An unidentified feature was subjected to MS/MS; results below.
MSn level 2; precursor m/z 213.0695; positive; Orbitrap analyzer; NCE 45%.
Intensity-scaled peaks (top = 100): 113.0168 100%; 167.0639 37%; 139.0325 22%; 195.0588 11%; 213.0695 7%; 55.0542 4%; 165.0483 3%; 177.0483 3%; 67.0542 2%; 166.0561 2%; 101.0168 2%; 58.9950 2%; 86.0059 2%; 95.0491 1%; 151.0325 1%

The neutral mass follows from [M+H]+ as 213.0695 - 1.0073 = 212.0622 Da.
Only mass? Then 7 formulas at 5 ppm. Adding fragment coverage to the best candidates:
C9H12N2O2S +1.3 ppm, 100%
C17H8 -1.8 ppm, 3%
C8H14ClFO3 +3.2 ppm, 91%
C6H13FN2O3S -4.1 ppm, 6%
m/z 101.0168 cannot arise from C8H14ClFO3, but from C9H12N2O2S it is readily C3H5N2S+.
Looks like C9H12N2O2S is the answer: fragments fit, +1.3 ppm, RDBE 5.
Assign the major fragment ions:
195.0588 C9H11N2OS+, loss of water (H2O)
167.0639 C8H11N2S+, loss of formic acid (or H2O + CO) (CH2O2)
139.0325 C6H7N2S+, loss of C3H6O2 (methyl acetate or propionic acid)
113.0168 C4H5N2S+, loss of C5H8O2
55.0542 C4H7+, loss of C5H6N2O2S
Give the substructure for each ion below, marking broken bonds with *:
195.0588 *C(=O)C1CCN(c2nccs2)CC1
167.0639 *C1CCN(c2nccs2)CC1
The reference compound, O=C(O)C1CCN(c2nccs2)CC1, has the formula C9H12N2O2S.
